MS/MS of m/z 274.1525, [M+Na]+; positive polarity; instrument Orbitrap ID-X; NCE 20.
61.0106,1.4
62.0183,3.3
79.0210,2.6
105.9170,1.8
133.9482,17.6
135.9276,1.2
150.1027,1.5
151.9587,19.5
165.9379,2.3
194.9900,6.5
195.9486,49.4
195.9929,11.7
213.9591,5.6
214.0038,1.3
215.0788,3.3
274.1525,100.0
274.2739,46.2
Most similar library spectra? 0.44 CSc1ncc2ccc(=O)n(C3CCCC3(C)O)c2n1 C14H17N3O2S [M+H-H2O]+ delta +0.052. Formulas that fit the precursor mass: C13H21N3O2 (-0.4 ppm), C8H22ClN7 (+3.0 ppm), C10H22FN3O3 (-4.9 ppm). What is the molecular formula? C13H21N3O2. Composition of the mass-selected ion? C13H21N3NaO2+.
